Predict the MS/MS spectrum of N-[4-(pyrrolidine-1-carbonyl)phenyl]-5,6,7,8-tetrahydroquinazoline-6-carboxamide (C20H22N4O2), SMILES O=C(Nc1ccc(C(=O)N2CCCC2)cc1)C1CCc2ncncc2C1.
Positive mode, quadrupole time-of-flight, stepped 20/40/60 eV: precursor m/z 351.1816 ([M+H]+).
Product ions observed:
+++ above 30% of base peak: 120.0450; 280.1085; 351.1828 | ++ 5-30%: 92.0503; 121.0288; 133.0764 | + below 5%: 79.0550; 106.0659; 131.0607
CCS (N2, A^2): 178.5
